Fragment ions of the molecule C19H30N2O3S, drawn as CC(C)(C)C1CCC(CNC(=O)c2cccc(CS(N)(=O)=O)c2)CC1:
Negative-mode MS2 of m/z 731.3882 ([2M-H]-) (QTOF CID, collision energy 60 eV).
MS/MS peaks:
**Abundant [above 30% of base peak]** 365.191 [C19H29N2O3S-]
**Less abundant [5-30%]** 347.180 [C19H27N2O2S-]
**Low abundance [below 5%]** 301.227, 78.973 [HNO2S-]
